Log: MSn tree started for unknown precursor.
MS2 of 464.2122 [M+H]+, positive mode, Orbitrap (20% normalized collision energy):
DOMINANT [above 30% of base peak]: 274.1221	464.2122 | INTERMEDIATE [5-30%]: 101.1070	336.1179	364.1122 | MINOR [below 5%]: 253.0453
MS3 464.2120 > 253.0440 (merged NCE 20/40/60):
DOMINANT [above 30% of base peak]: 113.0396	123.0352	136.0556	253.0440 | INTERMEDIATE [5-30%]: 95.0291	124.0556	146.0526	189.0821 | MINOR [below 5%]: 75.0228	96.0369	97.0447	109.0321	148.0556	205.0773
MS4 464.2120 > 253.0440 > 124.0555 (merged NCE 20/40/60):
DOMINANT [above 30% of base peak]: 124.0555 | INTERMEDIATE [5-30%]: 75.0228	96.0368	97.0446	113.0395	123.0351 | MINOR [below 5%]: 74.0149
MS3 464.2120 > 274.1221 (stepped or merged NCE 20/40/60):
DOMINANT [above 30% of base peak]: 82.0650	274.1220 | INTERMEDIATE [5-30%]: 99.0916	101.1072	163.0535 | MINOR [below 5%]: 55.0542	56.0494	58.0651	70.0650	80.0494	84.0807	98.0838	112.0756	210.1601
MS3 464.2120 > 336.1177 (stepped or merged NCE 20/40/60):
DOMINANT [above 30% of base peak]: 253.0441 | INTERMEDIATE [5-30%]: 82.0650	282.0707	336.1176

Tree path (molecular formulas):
C22H31FN5O3S+ -(C11H21N3O)-> C11H10FN2O2S+
C22H31FN5O3S+ -(C11H11FN2)-> C11H20N3O3S+
C22H31FN5O3S+ -(C6H12N2O)-> C16H19FN3O2S+
- Write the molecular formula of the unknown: C22H30FN5O3S
- Structural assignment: c1(-n2nc(C)c(S(=O)(=O)N3CCC(C(=O)N4CCN(C)CC4)CC3)c2C)ccc(F)cc1
- What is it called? 1-(1-{[1-(4-FLUOROPHENYL)-3,5-DIMETHYL-1H-PYRAZOL-4-YL]SULFONYL}PIPERIDINE-4-CARBONYL)-4-METHYLPIPERAZINE
